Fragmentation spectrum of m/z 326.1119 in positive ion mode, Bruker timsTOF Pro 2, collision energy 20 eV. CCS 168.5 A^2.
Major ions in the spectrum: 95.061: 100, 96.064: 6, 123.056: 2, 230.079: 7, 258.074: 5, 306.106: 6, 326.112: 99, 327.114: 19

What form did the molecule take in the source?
[M+H]+
What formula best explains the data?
C15H14F3N3O2
Connectivity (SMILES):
CC(C(=O)N1CCOc2c1cccc2C(F)(F)F)n1cccn1
